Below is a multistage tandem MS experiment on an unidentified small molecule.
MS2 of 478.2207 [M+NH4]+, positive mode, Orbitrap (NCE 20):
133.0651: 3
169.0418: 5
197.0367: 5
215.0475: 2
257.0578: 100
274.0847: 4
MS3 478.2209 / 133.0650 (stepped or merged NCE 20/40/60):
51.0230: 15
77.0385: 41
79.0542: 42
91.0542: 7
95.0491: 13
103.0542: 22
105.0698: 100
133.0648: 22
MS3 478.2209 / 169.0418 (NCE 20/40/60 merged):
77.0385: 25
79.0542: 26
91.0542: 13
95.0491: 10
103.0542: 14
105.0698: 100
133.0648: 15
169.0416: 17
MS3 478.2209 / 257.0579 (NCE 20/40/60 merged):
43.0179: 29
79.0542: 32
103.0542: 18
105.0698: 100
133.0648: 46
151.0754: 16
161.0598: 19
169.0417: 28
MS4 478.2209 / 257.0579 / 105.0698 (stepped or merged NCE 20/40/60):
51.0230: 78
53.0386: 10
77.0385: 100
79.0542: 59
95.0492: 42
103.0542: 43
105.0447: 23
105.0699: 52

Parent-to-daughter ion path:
C22H37ClNO8+, minus C13H28ClNO7 gives C9H9O+
C22H37ClNO8+, minus C13H27NO7 gives C9H10ClO+
C22H37ClNO8+, minus C10H23NO4 gives C12H14ClO4+, minus C4H5ClO4 gives C8H9+
Formula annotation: C22H33ClO8. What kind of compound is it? Prenol lipids / Monoterpenoids. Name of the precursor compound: Chlorovaltrate K. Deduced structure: CC(=O)OC1CC2C(COC(=O)CC(C)C)=COC(OC(=O)CC(C)C)C2C1(O)CCl.
